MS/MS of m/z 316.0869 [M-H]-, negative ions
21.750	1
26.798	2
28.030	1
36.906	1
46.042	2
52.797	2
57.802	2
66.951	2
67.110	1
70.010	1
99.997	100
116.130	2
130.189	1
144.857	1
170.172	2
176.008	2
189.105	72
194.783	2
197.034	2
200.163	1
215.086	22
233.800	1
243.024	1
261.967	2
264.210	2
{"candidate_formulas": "C10H20FNO7S (-0.9 ppm), C14H15N5O2S (-1.5 ppm), C22H11N3 (-3.5 ppm), C9H10F3N9O (-5.9 ppm), C19H12FN3O (-7.1 ppm); 53 CHNOPSFCl formulas within 10 ppm", "formula": "C14H15N5O2S", "groups": "alcohol, urea, benzene ring, indole", "smiles": "O=C(Nc1nncs1)NC(CO)Cc1c[nH]c2ccccc12", "instrument": "Bruker timsTOF Pro 2", "collision_energy": "stepped 20/40/60 eV", "ccs": "184.7"}
